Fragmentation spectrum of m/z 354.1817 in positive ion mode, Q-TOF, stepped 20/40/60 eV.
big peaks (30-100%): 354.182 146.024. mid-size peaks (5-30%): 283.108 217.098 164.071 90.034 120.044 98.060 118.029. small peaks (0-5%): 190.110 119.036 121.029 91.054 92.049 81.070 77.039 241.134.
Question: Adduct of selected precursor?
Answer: [M+H]+
Question: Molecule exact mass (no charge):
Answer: 353.1739
Question: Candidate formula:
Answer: C20H23N3O3
Question: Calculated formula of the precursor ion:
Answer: C20H24N3O3+
Question: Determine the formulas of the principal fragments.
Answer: 283.108 C16H15N2O3+; 217.098 C12H13N2O2+; 164.071 C9H10NO2+; 146.024 C8H4NO2+; 120.044 C7H6NO+; 118.029 C7H4NO+; 98.060 C5H8NO+; 90.034 C6H4N+
Question: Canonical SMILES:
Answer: O=C(Nc1ccc(C(=O)N2CCCC2)cc1)c1noc2c1CCCCC2
Question: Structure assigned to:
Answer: N-[4-(pyrrolidine-1-carbonyl)phenyl]-4H,5H,6H,7H,8H-cyclohepta[d][1,2]oxazole-3-carboxamide
